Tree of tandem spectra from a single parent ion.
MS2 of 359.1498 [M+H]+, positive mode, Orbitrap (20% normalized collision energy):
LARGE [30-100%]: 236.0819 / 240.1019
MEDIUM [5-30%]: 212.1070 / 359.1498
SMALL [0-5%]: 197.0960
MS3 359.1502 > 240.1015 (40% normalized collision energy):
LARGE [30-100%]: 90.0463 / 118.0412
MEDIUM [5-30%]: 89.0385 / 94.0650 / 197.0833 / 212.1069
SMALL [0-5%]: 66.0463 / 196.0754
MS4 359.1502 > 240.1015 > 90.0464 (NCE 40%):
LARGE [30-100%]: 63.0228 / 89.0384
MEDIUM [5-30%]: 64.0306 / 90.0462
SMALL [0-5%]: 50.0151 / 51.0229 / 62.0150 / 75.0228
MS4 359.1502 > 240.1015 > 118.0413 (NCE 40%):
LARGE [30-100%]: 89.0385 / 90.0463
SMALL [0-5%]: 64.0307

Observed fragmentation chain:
C21H19N4O2+ -(C6H5N3)-> C15H14NO2+ -(C8H8NO2)-> C7H6+
C21H19N4O2+ -(C6H5N3)-> C15H14NO2+ -(C7H8NO)-> C8H6O+
Question: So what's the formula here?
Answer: C21H18N4O2
Question: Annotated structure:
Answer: COc1ccccc1NC(=O)c1ccc(Cn2nnc3ccccc32)cc1
Question: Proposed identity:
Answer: 4-(1H-1,2,3-benzotriazol-1-ylmethyl)-N-(2-methoxyphenyl)benzamide
